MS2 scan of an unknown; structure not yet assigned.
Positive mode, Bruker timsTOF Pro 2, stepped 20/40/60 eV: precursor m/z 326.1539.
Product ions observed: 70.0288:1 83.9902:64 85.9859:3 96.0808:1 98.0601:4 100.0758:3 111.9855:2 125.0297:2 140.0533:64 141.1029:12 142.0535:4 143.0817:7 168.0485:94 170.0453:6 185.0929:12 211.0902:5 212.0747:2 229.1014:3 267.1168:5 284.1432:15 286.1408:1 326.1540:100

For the [M+H]+ case the neutral comes to 326.1539 - 1.0073 = 325.1466 Da.
Filtering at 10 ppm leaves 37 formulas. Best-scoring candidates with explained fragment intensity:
C15H23N3O3S +1.9 ppm, 97%
C9H24N7O2PS +5.1 ppm, 95%
C13H22F3N3OS +9.4 ppm, 94%
The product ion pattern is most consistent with C15H23N3O3S (mass error +1.9 ppm, RDBE 6).
Annotated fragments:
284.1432 C13H22N3O2S+, loss of ketene (C2H2O)
185.0929 C8H13N2O3+, loss of C7H11NS
168.0485 C8H10NOS+, loss of C7H14N2O2
143.0817 C6H11N2O2+, loss of C9H13NOS
141.1029 C7H13N2O+, loss of C8H11NO2S
140.0533 C7H10NS+, loss of C8H14N2O3
83.9902 C3H2NS+, loss of C12H22N2O3
Substructure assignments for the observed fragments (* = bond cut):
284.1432 *NCC1CN(C(=O)c2cnc(C(C)(C)C)s2)CCO1
185.0929 *C(=O)N1CCOC(CNC(C)=O)C1
168.0485 *C(=O)c1cnc(C(C)(C)C)s1
140.0533 *c1cnc(C(C)(C)C)s1
Record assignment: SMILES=CC(=O)NCC1CN(C(=O)c2cnc(C(C)(C)C)s2)CCO1; formula=C15H23N3O3S
